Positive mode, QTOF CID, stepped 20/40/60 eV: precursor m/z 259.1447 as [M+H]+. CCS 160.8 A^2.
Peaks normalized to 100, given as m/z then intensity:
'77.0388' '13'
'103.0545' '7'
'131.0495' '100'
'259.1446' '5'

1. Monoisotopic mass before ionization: 258.1368
2. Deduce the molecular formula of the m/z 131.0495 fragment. C9H7O+
3. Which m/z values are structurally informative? 77.0388 = phenyl
4. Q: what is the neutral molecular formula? C15H18N2O2
5. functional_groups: amide, tertiary amine, benzene ring, pyrrolidine, furan
6. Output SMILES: CC1CN(Cc2cc3ccccc3o2)CC1C(N)=O
